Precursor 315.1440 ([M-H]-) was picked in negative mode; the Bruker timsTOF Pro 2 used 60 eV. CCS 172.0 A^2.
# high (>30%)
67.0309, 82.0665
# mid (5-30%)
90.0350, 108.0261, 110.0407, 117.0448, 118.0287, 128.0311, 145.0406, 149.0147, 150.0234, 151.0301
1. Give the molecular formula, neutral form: C14H19F3N4O
2. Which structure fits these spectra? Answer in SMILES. C1NCC2(CNC(=O)c3ccnn3C(C)C)CC12C(F)(F)F
